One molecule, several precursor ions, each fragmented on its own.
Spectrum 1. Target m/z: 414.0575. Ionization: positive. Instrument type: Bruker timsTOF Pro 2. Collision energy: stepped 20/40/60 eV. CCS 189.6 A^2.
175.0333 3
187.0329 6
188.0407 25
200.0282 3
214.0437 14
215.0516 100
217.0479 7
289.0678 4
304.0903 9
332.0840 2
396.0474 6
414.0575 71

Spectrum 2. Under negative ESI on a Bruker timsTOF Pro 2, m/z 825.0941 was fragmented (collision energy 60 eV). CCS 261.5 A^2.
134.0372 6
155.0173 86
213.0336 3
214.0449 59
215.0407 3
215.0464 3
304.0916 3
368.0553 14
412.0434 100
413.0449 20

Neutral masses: 413.0502 from 414.0575 as [M+H]+; 413.0507 from 825.0941 as [2M-H]-.
{"formula": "C19H15N3O4S2", "fragments": "from the [M+H]+ precursor, 396.0474 C19H14N3O3S2+; 214.0437 C11H8N3S+", "smiles": "Cc1ccc(C(=O)O)cc1S(=O)(=O)Nc1ccc(-c2cn3ccsc3n2)cc1"}
